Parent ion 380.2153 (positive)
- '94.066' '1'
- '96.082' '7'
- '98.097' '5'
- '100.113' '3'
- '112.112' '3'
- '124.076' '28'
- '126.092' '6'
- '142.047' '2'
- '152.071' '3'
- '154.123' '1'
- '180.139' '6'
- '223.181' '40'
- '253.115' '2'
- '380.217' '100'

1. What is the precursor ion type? [M+H]+
2. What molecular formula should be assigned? C20H27F2N3O2
3. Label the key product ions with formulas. 126.092 C7H12NO+, 98.097 C6H12N+, 96.082 C6H10N+
4. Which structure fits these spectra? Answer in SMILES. O=C(CN1CCC(C(=O)N2CCCCCC2)CC1)Nc1cc(F)ccc1F
5. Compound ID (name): 2-[4-(azepane-1-carbonyl)piperidin-1-yl]-N-(2,5-difluorophenyl)acetamide
6. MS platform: Bruker timsTOF Pro 2
7. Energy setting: 20/40/60 eV combined
8. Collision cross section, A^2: 195.8
